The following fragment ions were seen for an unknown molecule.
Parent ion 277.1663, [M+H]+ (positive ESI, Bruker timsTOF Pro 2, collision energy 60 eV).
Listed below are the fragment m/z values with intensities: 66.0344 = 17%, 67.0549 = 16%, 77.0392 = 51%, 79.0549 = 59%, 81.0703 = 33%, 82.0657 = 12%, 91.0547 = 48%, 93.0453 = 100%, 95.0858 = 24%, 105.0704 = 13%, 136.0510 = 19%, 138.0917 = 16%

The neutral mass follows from [M+H]+ as 277.1663 - 1.0073 = 276.1590 Da.
My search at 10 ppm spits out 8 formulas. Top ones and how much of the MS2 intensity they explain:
C14H20N4O2 +1.4 ppm, 100%
C11H21FN4O3 -2.7 ppm, 43%
C9H21ClN8 +4.5 ppm, 44%
C12H25N2O3P -4.5 ppm, 43%
Most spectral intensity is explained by C14H20N4O2; it sits at +1.4 ppm with RDBE 7.
Working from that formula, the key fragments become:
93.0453 C5H5N2+, loss of C9H16N2O2
91.0547 C7H7+, loss of C7H14N4O2
81.0703 C6H9+, loss of C8H12N4O2
79.0549 C6H7+, loss of C8H14N4O2
77.0392 C6H5+, loss of C8H16N4O2
Substructure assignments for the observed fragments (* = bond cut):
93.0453 *Cc1ncccn1
All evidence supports C14H20N4O2 with the connectivity O=C(NCc1ncccn1)N1CCC2(CCOCC2)C1.
